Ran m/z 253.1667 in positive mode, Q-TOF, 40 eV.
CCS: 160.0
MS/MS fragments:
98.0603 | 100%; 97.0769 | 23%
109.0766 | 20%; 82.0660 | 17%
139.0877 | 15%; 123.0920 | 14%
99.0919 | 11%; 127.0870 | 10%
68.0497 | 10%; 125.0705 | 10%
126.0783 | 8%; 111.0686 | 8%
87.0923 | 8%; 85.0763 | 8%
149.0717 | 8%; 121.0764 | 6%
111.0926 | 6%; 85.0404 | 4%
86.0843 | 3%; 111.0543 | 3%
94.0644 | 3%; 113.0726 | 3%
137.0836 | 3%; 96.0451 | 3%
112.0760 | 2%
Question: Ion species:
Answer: [M+H]+
Question: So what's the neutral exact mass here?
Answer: 252.1586
Question: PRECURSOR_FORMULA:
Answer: C12H21N4O2+
Question: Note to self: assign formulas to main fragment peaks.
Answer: 109.0766 C6H9N2+; 98.0603 C5H8NO+; 97.0769 C5H9N2+
Question: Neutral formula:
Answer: C12H20N4O2
Question: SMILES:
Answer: Cc1nn(C)c(C)c1OCC(=O)N1CCC(N)C1
